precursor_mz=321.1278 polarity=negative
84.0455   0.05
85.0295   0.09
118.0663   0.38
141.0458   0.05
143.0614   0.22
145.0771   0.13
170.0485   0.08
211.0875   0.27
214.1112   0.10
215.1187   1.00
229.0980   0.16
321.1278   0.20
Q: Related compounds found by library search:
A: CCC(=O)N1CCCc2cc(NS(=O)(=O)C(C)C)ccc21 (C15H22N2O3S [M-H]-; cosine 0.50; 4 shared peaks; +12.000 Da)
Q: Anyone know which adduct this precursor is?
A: [M-H]-
Q: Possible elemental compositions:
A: C16H22N2O3S (-0.1 ppm), C10H21F3N2O6 (-0.3 ppm), C15H24ClFO4 (+1.1 ppm), C9H22N8OS2 (-2.2 ppm); 21 CHNOPSFCl formulas within 5 ppm
Q: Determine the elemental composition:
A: C16H22N2O3S
Q: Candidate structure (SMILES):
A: CC(C)S(=O)(=O)Nc1ccc2c(c1)CN(C(=O)C1CC1)CC2
Q: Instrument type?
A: Orbitrap ID-X, MSn scans merged into one pseudo-MS2
Q: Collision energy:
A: stepped or merged NCE 20/40/45/60
